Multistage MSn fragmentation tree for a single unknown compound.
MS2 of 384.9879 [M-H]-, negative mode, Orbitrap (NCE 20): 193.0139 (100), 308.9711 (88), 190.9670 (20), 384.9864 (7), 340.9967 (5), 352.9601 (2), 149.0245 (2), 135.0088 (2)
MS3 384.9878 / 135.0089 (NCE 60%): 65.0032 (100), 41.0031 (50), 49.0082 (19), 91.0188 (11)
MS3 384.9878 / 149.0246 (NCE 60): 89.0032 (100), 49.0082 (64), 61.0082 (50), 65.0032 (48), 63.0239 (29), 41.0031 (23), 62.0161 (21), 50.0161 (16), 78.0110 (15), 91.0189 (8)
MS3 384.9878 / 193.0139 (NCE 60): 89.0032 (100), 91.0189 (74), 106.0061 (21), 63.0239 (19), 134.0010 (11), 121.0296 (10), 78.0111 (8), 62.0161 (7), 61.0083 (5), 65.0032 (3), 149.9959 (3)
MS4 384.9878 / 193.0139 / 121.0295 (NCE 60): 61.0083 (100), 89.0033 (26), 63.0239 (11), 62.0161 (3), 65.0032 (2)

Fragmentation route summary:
C16H11Cl2O7-, minus C9H8Cl2O4 gives C7H3O3-
C16H11Cl2O7-, minus C8H6Cl2O4 gives C8H5O3-
Formula	C16H12Cl2O7
Class	Benzophenones
Smiles	COc1c(Cl)c(C)c(Cl)c(O)c1C(=O)c1c(O)cc(O)cc1C(=O)O
